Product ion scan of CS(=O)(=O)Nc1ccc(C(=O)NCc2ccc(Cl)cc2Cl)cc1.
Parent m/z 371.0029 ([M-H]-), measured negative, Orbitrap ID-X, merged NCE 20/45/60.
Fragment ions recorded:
ABUNDANT, above 30% of base peak: 371.0013 [C15H13Cl2N2O3S-]
LESS ABUNDANT, 5-30%: 92.0501 [C6H6N-] 117.0454 [C7H5N2-] 292.0166 [C14H10Cl2N2O-] 293.0243 [C14H11Cl2N2O-]
LOW ABUNDANCE, below 5%: 41.9981 [CNO-] 76.9698 [CHO2S-] 195.0226 [C8H7N2O2S-]
